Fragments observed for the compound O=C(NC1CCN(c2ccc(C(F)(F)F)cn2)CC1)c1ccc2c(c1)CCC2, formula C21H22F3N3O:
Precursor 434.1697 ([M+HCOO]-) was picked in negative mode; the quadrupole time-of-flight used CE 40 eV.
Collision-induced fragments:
{161.0312, 23} <C6H4F3N2->
{196.1126, 26} <C14H14N->
{214.0573, 33}
{214.1240, 552} <C14H16NO->
{270.0909, 30}
{388.1650, 999} <C21H21F3N3O->
{389.1565, 22}
{389.1734, 129}
